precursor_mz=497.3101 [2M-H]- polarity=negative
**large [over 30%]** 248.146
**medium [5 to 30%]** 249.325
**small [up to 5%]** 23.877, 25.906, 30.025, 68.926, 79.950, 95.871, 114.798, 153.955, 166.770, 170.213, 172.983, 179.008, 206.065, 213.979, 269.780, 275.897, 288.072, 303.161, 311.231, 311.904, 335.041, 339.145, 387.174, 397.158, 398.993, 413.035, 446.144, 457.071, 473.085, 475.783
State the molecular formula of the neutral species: C12H19N5O
Groups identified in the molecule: amide
2D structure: n1n[nH]c(C(CCC)NC(=O)C2C3CCCC32)n1
Name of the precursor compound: N-[1-(1H-1,2,3,4-tetrazol-5-yl)butyl]bicyclo[3.1.0]hexane-6-carboxamide
Instrument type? Bruker timsTOF Pro 2
CE: 20 eV
Collision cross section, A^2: 276.9
